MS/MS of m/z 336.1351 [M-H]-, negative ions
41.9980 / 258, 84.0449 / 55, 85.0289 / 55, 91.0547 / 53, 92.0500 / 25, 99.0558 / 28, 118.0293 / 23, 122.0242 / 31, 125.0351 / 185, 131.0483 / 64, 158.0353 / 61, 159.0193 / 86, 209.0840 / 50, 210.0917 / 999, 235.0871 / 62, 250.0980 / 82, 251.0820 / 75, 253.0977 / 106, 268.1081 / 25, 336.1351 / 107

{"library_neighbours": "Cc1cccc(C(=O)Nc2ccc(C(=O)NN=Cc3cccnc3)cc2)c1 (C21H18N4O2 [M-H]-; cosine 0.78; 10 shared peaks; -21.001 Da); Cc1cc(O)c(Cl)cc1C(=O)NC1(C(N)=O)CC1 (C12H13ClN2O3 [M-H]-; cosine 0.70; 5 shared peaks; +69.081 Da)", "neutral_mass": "337.1426", "formula": "C19H19N3O3", "precursor_ion": "C19H18N3O3-", "fragments": "253.0977 C15H13N2O2-, 251.0820 C15H11N2O2-, 250.0980 C15H12N3O-, 210.0917 C14H12NO-, 159.0193 C8H3N2O2-, 131.0483 C7H5N3-, 125.0351 C5H5N2O2-, 41.9980 CNO-", "smiles": "Cc1ccccc1C(=O)Nc1ccc(C(=O)NNC(=O)C2CC2)cc1", "name": "N-(4-{[2-(cyclopropylcarbonyl)hydrazino]carbonyl}phenyl)-2-methylbenzamide", "instrument": "Orbitrap ID-X", "collision_energy": "NCE 45"}
